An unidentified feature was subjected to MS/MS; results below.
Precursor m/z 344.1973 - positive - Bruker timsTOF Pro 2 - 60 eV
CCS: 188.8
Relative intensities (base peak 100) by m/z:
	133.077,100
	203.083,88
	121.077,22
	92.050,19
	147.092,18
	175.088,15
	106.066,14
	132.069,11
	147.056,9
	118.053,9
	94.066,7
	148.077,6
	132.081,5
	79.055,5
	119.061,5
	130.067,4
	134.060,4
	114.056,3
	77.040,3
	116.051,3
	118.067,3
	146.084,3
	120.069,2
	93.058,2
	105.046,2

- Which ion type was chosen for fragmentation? [M+H]+
- Anyone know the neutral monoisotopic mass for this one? 343.1896
- What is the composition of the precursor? C19H26N3O3+
- Any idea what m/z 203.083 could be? C11H11N2O2+
- Formula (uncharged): C19H25N3O3
- how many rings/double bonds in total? 9
- Moieties: amide; lactam; aniline nitrogen; benzene ring; piperidine
- Suggested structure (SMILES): CN1CCC(=O)Nc2cc(C(=O)N3CCC4OCCCC4C3)ccc21
- Identity: 5-methyl-8-{octahydro-2H-pyrano[3,2-c]pyridine-6-carbonyl}-2,3,4,5-tetrahydro-1H-1,5-benzodiazepin-2-one
